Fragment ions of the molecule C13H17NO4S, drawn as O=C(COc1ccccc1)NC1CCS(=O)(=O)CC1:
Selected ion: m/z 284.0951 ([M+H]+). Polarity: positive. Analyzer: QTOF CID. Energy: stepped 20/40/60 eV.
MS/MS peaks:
67.0553:4 C5H7+, 77.0394:100 C6H5+, 79.0550:20 C6H7+, 107.0499:90 C7H7O+, 133.0325:34 C5H9O2S+, 135.0442:2 C8H7O2+, 150.0586:6 C5H12NO2S+, 152.0709:2 C8H10NO2+
162.0589:71 C6H12NO2S+, 190.0536:4 C7H12NO3S+, 266.0861:3 C13H16NO3S+, 284.0961:41 C13H18NO4S+
